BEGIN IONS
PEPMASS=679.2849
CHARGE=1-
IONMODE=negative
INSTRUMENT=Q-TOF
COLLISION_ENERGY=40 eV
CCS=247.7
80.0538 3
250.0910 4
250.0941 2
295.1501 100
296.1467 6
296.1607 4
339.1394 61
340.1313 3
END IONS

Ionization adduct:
[2M-H]-
Proposed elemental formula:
C16H24N2O4S
Product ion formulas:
250.0910 C13H16NO2S-
Unsaturation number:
6
Which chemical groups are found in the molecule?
carboxylic acid, tertiary amine, sulfonamide, benzene ring, piperidine
Connectivity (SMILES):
CCc1ccc(S(=O)(=O)N2CC(C(=O)O)CC(N(C)C)C2)cc1
